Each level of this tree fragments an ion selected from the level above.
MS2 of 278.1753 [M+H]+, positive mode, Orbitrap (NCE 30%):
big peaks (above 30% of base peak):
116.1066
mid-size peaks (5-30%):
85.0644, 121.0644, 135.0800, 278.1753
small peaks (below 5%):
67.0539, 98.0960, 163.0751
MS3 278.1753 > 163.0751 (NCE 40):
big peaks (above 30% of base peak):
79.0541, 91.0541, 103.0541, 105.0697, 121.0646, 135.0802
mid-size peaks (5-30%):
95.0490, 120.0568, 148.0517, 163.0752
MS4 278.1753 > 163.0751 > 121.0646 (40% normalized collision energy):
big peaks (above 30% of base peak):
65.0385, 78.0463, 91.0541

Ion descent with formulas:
C16H24NO3+ -(C6H13NO)-> C10H11O2+ -(C2H2O)-> C8H9O+
Question: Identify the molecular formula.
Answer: C16H23NO3
Question: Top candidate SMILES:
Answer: COc1cccc(CCC(=O)N(C)CC2CCCO2)c1
